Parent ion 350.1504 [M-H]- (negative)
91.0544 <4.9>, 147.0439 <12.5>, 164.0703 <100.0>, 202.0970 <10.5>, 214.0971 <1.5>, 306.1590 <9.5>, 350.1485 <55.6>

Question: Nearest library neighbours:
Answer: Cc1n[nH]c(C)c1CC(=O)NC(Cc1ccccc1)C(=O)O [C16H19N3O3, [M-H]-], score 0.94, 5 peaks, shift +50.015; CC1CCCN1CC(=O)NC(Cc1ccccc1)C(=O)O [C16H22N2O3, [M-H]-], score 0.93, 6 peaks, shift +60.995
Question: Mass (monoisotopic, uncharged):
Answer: 351.1583
Question: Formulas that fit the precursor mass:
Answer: C16H25F3NO2P (+0.5 ppm), C20H21N3O3 (-1.8 ppm), C20H24ClF2N (+3.3 ppm), C13H26N3O6P (+5.0 ppm); 27 CHNOPSFCl formulas within 5 ppm
Question: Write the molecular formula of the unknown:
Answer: C20H21N3O3
Question: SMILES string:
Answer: Cn1cnc2cc(CCC(=O)NC(Cc3ccccc3)C(=O)O)ccc21
Question: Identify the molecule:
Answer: (S)-2-(3-(1-methyl-1H-benzo(d)imidazol-5-yl)propanamido)-3-phenylpropanoic acid
Question: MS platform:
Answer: Orbitrap ID-X
Question: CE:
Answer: NCE 20
